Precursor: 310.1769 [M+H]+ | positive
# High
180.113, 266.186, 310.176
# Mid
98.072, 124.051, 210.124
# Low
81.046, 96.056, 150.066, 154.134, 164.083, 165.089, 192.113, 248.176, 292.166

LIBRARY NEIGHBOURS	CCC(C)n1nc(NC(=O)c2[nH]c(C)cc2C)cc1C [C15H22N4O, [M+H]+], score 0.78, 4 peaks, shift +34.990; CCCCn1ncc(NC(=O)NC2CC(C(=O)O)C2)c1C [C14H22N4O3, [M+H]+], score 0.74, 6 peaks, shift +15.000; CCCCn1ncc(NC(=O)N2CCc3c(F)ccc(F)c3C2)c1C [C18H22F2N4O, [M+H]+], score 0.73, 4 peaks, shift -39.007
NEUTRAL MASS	309.1689
CANDIDATE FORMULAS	C8H20F5N7 (-1.3 ppm), C15H23N3O4 (+2.5 ppm), C10H24ClN7O2 (+5.2 ppm), C15H24ClN5 (-7.8 ppm), C15H26ClF2NO (+8.2 ppm); 20 CHNOPSFCl formulas within 10 ppm
FORMULA	C15H23N3O4
NAME	4-[(3-tert-butyl-1-methyl-1H-pyrazol-5-yl)carbamoyl]oxane-4-carboxylic acid
SMILES	Cn1nc(C(C)(C)C)cc1NC(=O)C1(C(=O)O)CCOCC1
INSTRUMENT	Bruker timsTOF Pro 2
COLLISION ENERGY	stepped 20/40/60 eV
CCS	180.7
